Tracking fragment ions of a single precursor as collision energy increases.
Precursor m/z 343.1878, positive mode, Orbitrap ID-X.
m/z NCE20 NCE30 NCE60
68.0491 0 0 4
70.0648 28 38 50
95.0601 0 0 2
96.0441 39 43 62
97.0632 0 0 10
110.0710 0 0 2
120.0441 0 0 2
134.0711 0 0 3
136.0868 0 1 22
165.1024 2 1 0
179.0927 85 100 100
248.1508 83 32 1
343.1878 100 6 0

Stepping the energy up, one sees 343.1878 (C17H23N6O2+) lose its lead to 179.0927 (C8H11N4O+).
Q: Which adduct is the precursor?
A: [M+H]+
Q: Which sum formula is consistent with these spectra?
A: C17H22N6O2
Q: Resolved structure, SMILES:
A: Cc1nc2n(n1)CC(NC(=O)N1CCC(Oc3ccncc3)C1)CC2
